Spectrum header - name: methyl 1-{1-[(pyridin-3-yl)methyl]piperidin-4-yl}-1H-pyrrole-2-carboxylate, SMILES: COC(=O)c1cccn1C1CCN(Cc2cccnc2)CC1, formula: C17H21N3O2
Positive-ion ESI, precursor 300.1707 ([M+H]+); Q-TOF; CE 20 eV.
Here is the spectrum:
tall: 207.1134 [C11H15N2O2+] 94.0653 [C6H8N+] 300.1711 [C17H22N3O2+] 82.0653 [C5H8N+]. medium: 175.1231 [C11H15N2+] 268.1447 [C16H18N3O+] 173.1079 [C11H13N2+] 147.0920 [C9H11N2+] 126.0553 [C6H8NO2+]. short: 92.0497 [C6H6N+] 175.0871 [C10H11N2O+] 93.0570 [C6H7N+].
Ion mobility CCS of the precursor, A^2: 168.4
